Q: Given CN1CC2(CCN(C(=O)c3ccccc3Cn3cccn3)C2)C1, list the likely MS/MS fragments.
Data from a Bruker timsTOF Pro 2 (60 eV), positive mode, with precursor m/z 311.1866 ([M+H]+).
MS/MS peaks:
m/e = 91.055 103.055 119.050 130.065 146.060 157.076 158.063 185.071
Height = 100 33 61 87 38 32 33 28
